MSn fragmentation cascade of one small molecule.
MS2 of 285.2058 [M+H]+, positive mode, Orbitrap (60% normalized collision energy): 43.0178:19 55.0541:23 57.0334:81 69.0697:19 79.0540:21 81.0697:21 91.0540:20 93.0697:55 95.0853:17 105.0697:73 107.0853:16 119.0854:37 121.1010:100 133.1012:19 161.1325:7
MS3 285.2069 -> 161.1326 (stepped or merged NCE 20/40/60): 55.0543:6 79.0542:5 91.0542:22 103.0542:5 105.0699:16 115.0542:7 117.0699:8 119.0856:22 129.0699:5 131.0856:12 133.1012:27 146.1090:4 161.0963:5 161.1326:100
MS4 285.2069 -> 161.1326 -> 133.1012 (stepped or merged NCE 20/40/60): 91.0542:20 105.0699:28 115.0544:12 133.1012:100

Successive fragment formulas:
C16H29O4+ -(C4H12O4)-> C12H17+ -(C2H4)-> C10H13+
1. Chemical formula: C16H28O4
2. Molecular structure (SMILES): C1(O)C(O)CCC2CCC3OC21OC3CCCCCC
